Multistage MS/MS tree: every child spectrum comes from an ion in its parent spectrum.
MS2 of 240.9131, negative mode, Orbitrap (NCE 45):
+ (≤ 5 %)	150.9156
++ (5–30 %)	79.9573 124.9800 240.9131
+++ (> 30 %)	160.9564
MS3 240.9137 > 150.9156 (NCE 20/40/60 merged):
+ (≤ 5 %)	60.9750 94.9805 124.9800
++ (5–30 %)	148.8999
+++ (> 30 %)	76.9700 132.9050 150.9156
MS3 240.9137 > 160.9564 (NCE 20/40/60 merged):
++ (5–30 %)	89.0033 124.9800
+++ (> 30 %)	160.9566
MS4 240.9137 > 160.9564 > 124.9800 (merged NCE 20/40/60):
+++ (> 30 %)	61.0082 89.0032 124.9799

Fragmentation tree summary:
C6H3Cl2O4S- -(O3S)-> C6H3Cl2O- -(ClH)-> C6H2ClO-
Question: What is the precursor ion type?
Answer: [M-H]-
Question: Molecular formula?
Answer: C6H4Cl2O4S
Question: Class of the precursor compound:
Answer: Benzenoids > Benzene and substituted derivatives > Benzenesulfonic acids and derivatives
Question: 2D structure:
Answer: O=S(=O)(O)c1cc(Cl)cc(Cl)c1O
